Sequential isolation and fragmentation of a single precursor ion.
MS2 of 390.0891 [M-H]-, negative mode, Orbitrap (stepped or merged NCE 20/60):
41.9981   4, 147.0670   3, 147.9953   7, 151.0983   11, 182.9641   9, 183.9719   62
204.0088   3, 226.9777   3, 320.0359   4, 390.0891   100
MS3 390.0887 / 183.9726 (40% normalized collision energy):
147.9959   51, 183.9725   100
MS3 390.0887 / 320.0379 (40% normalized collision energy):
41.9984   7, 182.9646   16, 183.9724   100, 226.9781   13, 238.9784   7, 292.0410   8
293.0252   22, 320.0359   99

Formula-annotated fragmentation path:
C18H18Cl2N5O-, minus C10H14N4O gives C8H4Cl2N-
Determine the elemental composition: C18H19Cl2N5O. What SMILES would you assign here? CCn1cnnc1C1CCN(C(=O)c2cc3c(Cl)c(Cl)ccc3[nH]2)CC1.
